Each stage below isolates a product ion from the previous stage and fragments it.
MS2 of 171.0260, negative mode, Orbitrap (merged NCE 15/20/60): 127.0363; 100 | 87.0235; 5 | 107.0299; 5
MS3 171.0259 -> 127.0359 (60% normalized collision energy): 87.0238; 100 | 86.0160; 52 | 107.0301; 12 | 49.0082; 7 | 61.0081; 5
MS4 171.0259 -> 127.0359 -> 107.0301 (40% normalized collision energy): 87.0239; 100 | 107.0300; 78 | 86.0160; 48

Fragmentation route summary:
C8H5F2O2- -(CO2)-> C7H5F2- -(FH)-> C7H4F-
Precursor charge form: [M-H]-. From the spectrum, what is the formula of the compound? C8H6F2O2. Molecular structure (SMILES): O=C(O)Cc1ccc(F)c(F)c1. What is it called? 3,4-Difluorophenylacetic acid.
